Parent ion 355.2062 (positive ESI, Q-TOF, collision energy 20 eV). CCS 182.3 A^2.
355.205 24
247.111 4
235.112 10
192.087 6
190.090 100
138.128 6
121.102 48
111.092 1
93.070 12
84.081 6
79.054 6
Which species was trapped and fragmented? [M+H]+
Possible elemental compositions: C26H26O (+1.6 ppm), C14H29F2N4O2P (-2.0 ppm), C18H27F5O (+2.0 ppm), C18H30N2O3S (+3.4 ppm), C23H30OS (-7.9 ppm); 40 CHNOPSFCl formulas within 10 ppm
What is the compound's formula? C18H30N2O3S
Which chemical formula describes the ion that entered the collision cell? C18H31N2O3S+
Formula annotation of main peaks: 190.090 C8H16NO2S+; 121.102 C9H13+; 93.070 C7H9+; 84.081 C5H10N+; 79.054 C6H7+
Notable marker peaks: 84.081 = tetrahydropyridinium (piperidine type)
Anyone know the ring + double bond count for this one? 5
Translate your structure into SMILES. CCCS(=O)(=O)N1CCCCC1C(=O)N1CC2(CCC2)C1C1CC1
